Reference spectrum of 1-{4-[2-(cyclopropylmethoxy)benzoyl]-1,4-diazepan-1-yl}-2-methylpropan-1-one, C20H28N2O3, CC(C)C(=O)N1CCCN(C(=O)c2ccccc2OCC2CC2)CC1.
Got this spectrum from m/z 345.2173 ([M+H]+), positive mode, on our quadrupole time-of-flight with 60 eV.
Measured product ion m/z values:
- high (> 30 %): 121.029 [C7H5O2+]	101.108 [C5H13N2+]
- mid (5–30 %): 133.029 [C8H5O2+]	128.108 [C7H14NO+]	93.034 [C6H5O+]	91.055 [C7H7+]	65.039 [C5H5+]
- low (≤ 5 %): 73.076
